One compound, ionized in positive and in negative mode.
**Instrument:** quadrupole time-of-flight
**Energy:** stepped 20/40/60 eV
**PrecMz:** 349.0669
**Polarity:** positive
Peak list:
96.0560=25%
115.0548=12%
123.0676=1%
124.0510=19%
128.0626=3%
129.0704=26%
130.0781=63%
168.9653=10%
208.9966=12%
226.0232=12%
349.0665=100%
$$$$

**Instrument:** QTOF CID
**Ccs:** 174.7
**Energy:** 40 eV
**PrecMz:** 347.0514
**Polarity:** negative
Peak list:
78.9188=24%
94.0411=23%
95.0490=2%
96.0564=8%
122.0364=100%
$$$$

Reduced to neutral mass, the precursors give 348.0596 from 349.0669 as [M+H]+; 348.0587 from 347.0514 as [M-H]-.
formula: C15H17BrN4O
fragments: from the [M+H]+ precursor, 208.9966 C10H10Br+, 130.0781 C10H10+, 129.0704 C10H9+, 124.0510 C5H6N3O+, 96.0560 C4H6N3+
smiles: C(C(=O)N1CC(Cc2ccc(Br)cc2)C1)c1nc(C)n[nH]1
